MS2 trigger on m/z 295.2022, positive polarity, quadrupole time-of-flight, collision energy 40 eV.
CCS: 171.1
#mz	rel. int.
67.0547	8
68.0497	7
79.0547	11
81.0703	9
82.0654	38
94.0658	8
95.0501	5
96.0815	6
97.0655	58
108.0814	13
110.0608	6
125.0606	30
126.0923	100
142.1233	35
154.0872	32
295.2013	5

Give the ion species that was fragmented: [M+H]+. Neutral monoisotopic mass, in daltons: 294.1943. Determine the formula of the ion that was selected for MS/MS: C16H27N2O3+. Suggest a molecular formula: C16H26N2O3. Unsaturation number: 5. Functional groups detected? amide; secondary amine; morpholine; pyrrolidine. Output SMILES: O=C(N1CCOC2(CCCC2)C1)C12CNCC1CCOC2.
